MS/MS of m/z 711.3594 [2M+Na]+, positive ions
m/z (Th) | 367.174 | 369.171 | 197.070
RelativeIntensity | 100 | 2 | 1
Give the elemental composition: C18H24N4O3
Write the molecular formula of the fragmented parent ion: C36H48N8NaO6+
Assigned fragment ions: 367.174 C18H24N4NaO3+
Structural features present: amide, urea, benzene ring
Inferred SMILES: CCC(C)NC(=O)CCNC(=O)NCc1cc(-c2ccccc2)no1
Which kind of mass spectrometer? Bruker timsTOF Pro 2
Energy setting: 40 eV
Collision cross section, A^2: 261.6
